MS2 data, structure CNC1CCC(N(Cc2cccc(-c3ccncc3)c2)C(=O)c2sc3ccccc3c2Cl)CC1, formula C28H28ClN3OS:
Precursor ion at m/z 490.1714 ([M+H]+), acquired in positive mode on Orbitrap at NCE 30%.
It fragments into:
81.0698 19 C6H9+
112.1119 25 C7H14N+
156.0807 5 C11H10N+
168.0808 77 C12H10N+
194.9667 100 C9H4ClOS+
336.0590 3
379.0670 29 C21H16ClN2OS+
459.1291 30 C27H24ClN2OS+
